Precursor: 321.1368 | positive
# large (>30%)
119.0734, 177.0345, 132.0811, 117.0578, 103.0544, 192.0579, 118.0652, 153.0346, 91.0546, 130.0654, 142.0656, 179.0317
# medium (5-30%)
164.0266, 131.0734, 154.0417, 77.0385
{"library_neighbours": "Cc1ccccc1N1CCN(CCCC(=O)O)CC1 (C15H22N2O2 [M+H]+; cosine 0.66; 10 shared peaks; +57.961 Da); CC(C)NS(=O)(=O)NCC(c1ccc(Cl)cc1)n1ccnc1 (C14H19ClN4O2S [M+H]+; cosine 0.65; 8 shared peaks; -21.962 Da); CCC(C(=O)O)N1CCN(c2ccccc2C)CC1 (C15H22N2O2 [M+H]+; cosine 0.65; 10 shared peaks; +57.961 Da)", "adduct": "[M+H]+", "formula": "C17H21ClN2O2", "fragments": "192.0579 C11H11ClN+, 132.0811 C9H10N+, 130.0654 C9H8N+, 119.0734 C8H9N+, 118.0652 C8H8N+, 117.0578 C8H7N+, 103.0544 C8H7+, 91.0546 C7H7+", "groups": "amide, benzene ring, aryl chloride", "smiles": "CCc1ccc(Cl)c(CC)c1NC(=O)Cc1c(C)noc1C", "instrument": "Bruker timsTOF Pro 2", "collision_energy": "60 eV", "ccs": "178.0"}
